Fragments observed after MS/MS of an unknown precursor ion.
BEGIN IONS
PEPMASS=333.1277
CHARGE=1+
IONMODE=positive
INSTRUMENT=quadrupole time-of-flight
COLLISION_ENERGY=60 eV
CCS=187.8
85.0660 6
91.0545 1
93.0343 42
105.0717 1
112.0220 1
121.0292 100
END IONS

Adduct [M+H]+ -> M = 333.1277 - 1.0073 = 332.1204 Da
Of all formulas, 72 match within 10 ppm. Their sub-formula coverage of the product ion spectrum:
C14H21FN2O4S -0.6 ppm, 100%
C10H20N8OS2 +0.8 ppm, 100%
C12H15F3N6O2 -1.3 ppm, 100%
C13H19F2N4O2P -2.8 ppm, 100%
C17H20N2O3S +2.9 ppm, 100%
On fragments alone C17H20N2O3S and C10H20N8OS2 are a draw. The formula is C17H20N2O3S (+2.9 ppm, RDBE 9).
Breaking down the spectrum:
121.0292 C7H5O2+, loss of C10H16N2OS
93.0343 C6H5O+, loss of C11H16N2O2S
85.0660 C5H9O+, loss of C12H12N2O2S
Rough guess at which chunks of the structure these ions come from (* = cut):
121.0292 *Oc1ccc(C(*)=O)cc1
93.0343 *Oc1ccc(*)cc1
85.0660 *CC1CCCO1
So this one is N-[(4-methyl-1,3-thiazol-2-yl)methyl]-4-[(oxolan-2-yl)methoxy]benzamide, C17H20N2O3S, with SMILES Cc1csc(CNC(=O)c2ccc(OCC3CCCO3)cc2)n1.
Stereoisomers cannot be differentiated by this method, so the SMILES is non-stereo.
